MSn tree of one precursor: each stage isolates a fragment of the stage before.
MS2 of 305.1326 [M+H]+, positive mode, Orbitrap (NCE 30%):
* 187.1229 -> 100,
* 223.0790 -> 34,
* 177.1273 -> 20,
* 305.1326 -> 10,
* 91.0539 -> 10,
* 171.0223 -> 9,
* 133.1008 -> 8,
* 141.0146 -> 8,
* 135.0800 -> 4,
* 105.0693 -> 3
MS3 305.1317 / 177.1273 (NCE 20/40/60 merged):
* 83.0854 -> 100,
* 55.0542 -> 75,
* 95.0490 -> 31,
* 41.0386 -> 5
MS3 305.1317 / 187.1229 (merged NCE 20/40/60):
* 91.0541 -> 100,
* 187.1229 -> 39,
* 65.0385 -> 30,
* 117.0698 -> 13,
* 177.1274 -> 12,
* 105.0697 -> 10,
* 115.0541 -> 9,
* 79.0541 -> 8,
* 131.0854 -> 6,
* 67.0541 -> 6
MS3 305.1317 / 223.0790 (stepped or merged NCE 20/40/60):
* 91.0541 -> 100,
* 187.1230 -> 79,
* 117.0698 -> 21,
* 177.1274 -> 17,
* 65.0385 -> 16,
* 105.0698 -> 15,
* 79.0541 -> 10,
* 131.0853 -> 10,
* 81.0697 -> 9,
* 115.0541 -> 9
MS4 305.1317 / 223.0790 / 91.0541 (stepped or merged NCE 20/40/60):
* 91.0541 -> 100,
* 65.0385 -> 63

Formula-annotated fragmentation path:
C16H21N2O2S+, minus C4H6O2S gives C12H15N2+
What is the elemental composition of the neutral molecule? C16H20N2O2S. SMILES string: CC(O)(CCc1ccccc1)CNC(=O)Nc1cccs1.
